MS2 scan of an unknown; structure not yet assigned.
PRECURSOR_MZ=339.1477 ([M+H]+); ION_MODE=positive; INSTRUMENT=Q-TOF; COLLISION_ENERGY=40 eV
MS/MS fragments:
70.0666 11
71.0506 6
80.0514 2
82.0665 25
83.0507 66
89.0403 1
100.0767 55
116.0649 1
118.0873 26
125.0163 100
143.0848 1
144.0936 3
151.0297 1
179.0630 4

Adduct [M+H]+ -> M = 339.1477 - 1.0073 = 338.1404 Da
Formula: C17H23ClN2O3, +2.1 ppm, RDBE 7 (one of 55 candidates at 10 ppm).
So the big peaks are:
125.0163 C7H6Cl+, loss of C10H18N2O3; chlorobenzyl
118.0873 C5H12NO2+, loss of C12H12ClNO
100.0767 C5H10NO+, loss of C12H14ClNO2
83.0507 C5H7O+, loss of C12H17ClN2O2
82.0665 C5H8N+, loss of C12H16ClNO3
Annotation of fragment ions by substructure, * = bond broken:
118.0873 *NCC1(O)CCOC1
100.0767 *NCC1(*)CCOC1
83.0507 *CC1(*)CCOC1
82.0665 *NCC1(*)CCC1
Candidate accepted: O=C(NCC1(O)CCOC1)NCC1(c2ccccc2Cl)CCC1, C17H23ClN2O3.
Record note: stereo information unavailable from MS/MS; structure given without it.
